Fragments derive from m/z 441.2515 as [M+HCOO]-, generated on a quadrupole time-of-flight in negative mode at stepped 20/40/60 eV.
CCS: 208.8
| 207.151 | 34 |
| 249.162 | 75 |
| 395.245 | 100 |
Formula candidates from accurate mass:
C23H32N4O2 (+1.9 ppm), C20H36ClF3N2 (+3.5 ppm), C18H32F4N4O (+5.2 ppm), C20H38F2O3S (+5.9 ppm), C17H37FN4O3S (-9.4 ppm); 43 CHNOPSFCl formulas within 10 ppm
Formula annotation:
C23H32N4O2
Substructure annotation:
amide, lactam, tertiary amine, pyridine, piperidine
Molecular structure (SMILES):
c1cc(C2C(C(=O)NCC3CCCCN3C3CC3)CCC(=O)N2C2CC2)ccn1
